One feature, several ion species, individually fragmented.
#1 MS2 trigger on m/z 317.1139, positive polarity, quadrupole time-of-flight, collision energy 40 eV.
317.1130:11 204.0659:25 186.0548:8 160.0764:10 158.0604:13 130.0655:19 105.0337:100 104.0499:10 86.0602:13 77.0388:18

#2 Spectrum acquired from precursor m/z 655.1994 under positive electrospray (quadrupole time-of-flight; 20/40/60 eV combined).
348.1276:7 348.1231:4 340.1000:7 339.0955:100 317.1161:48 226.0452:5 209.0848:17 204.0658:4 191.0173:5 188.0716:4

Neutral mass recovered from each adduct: 316.1066 from 317.1139 as [M+H]+; 316.1051 from 655.1994 as [2M+Na]+.
formula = C16H16N2O5
fragments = from the [M+H]+ precursor, 160.0764 C10H10NO+; 158.0604 C10H8NO+; 130.0655 C9H8N+; 86.0602 C4H8NO+; 77.0388 C6H5+
smiles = Cc1nc(-c2ccccc2)oc1C(=O)N1CCOCC1C(=O)O
